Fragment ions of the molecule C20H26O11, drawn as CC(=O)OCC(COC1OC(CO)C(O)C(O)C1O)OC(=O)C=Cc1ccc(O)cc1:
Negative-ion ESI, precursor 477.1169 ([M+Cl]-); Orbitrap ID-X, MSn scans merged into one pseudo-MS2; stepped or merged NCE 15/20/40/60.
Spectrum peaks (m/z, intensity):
above 30% of base peak: 145.0292 [C9H5O2-], 163.0398 [C9H7O3-], 441.1400 [C20H25O11-], 119.0500 [C8H7O-]
5-30%: 59.0136 [C2H3O2-], 117.0345 [C8H5O-], 381.1189 [C18H21O9-]
below 5%: 118.0425 [C8H6O-]
